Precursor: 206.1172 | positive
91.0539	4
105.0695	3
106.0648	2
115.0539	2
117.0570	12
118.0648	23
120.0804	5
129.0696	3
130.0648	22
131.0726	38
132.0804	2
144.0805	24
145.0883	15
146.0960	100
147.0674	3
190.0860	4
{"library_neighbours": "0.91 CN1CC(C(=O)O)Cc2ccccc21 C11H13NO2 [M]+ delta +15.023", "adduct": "[M+H]+", "candidate_formulas": "C12H15NO2 (-1.7 ppm), C7H16ClN5 (+2.4 ppm)", "formula": "C12H15NO2", "precursor_ion": "C12H16NO2+", "fragments": "146.0960 C10H12N+, 144.0805 C10H10N+, 131.0726 C9H9N+", "smiles": "CN(C)c1ccc(C2(C(=O)O)CC2)cc1", "instrument": "Orbitrap ID-X", "collision_energy": "60% (normalized)"}
